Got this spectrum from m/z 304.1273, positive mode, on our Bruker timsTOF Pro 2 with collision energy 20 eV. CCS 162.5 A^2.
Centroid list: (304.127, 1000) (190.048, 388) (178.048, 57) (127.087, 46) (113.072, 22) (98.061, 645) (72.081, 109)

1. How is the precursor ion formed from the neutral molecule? [M+H]+
2. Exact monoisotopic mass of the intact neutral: 303.1195
3. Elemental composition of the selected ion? C13H17F3N3O2+
4. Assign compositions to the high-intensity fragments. 190.048 C8H7F3NO+; 178.048 C7H7F3NO+; 127.087 C6H11N2O+; 98.061 C5H8NO+; 72.081 C4H10N+
5. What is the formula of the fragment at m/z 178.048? C7H7F3NO+
6. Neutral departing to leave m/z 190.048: C5H10N2O
7. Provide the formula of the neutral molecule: C13H16F3N3O2
8. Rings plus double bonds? 6
9. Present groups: urea, pyridine, pyrrolidine, trifluoromethyl
10. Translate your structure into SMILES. O=C(NCc1cccnc1OCC(F)(F)F)N1CCCC1
